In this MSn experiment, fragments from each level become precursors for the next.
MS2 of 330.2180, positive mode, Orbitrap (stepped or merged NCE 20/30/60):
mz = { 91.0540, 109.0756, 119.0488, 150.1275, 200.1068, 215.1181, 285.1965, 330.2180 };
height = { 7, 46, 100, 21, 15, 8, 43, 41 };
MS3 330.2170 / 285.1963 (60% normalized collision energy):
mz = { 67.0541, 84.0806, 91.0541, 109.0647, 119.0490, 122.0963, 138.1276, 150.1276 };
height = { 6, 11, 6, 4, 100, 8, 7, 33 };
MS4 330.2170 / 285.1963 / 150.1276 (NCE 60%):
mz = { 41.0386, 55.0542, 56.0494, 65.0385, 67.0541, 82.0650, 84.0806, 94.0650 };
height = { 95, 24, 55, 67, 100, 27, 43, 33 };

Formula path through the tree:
C19H28N3O2+, minus CH3NO gives C18H25N2O+, minus C8H9NO gives C10H16N+
Q: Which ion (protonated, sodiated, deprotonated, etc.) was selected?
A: [M+H]+
Q: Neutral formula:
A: C19H27N3O2
Q: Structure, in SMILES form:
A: Cc1ccc(C(=O)N2CCC(C(N)=O)(N3CCCCC3)CC2)cc1
